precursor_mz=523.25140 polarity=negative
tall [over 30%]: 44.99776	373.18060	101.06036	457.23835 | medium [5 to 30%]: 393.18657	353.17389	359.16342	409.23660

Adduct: [M+HCOO]-
Candidate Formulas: C27H36F2O5 (+0.2 ppm), C14H38N8O8S (-0.3 ppm), C18H30F4N10O (-1.7 ppm); 83 CHNOPSFCl formulas within 5 ppm
Formula: C27H36F2O5
Rdbe: 9
Class: Lipids and lipid-like molecules > Steroids and steroid derivatives > Pregnane steroids
Name: diflucortolone valerate
Smiles: CCCCC(=O)OCC(=O)C1C(C)CC2C3CC(F)C4=CC(=O)C=CC4(C)C3(F)C(O)CC21C
Instrument: Orbitrap ID-X
Collision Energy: 30% (normalized)
